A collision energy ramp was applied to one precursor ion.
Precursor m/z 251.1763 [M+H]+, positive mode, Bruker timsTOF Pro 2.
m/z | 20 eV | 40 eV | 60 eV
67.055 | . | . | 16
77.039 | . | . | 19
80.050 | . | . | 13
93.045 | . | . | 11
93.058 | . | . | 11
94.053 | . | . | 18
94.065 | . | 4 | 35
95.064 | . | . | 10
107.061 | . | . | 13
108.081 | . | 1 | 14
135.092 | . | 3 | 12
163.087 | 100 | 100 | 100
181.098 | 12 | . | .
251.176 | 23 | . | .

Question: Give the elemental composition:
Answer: C14H22N2O2
Question: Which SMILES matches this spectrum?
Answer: Cc1nc(C(=O)OCC(C)(C)C)c2n1CCCC2
